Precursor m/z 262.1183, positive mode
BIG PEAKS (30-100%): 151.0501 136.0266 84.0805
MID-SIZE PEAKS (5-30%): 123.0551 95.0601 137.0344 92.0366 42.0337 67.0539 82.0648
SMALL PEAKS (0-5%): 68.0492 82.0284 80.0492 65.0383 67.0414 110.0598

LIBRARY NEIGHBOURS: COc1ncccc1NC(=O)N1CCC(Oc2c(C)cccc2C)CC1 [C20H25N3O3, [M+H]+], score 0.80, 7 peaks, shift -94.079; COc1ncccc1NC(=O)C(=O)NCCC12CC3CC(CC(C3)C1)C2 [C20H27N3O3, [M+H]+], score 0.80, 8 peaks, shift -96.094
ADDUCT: [M+H]+
NEUTRAL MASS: 261.1113
CANDIDATE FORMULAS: C11H17F2N3S (-0.4 ppm), C13H15N3O3 (-1.2 ppm), C8H15F4N3O2 (+3.8 ppm), C8H18F3N3OS (-4.8 ppm); 8 CHNOPSFCl formulas within 5 ppm
FORMULA: C13H15N3O3
FRAGMENTS: 151.0501 C7H7N2O2+, 137.0344 C6H5N2O2+, 136.0266 C6H4N2O2+, 123.0551 C6H7N2O+, 95.0601 C5H7N2+, 92.0366 C5H4N2+, 84.0805 C5H10N+, 42.0337 C2H4N+
SMILES: COc1ncccc1N1C(=O)N2CCCC2(C)C1=O
INSTRUMENT: Orbitrap ID-X
COLLISION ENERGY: 60% (normalized)
